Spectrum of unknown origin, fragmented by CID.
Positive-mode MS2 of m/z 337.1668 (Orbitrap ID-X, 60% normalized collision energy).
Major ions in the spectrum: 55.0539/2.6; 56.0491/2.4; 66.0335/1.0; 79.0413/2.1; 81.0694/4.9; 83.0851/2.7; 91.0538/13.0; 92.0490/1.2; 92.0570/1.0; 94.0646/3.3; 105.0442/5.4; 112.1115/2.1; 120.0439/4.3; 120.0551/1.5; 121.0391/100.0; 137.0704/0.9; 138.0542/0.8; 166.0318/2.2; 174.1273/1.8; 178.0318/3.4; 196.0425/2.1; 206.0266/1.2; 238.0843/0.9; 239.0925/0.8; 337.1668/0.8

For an [M+H]+ ion, the uncharged species has mass 337.1668 - 1.0073 = 336.1595 Da.
24 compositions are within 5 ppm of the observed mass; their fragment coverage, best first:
C16H21FN4O3 -0.7 ppm, 94%
C19H20N4O2 +2.7 ppm, 94%
C9H18F2N10O2 +3.9 ppm, 94%
Rather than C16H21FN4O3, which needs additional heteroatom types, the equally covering C19H20N4O2 is selected (+2.7 ppm, RDBE 12).
MS2 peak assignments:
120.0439 C7H6NO+, loss of C12H15N3O
94.0646 C6H8N+, loss of C13H13N3O2
81.0694 C6H9+, loss of C13H12N4O2
Here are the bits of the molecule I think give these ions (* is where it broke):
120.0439 *C(=O)Nc1ccccc1*
94.0646 *Nc1ccccc1*
Compound: 4-methyl-N-{2-[3-(4-pyridinyl)-1,2,4-oxadiazol-5-yl]phenyl}pentanamide. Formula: C19H20N4O2. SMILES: CC(C)CCC(=O)Nc1ccccc1-c1nc(-c2ccncc2)no1.
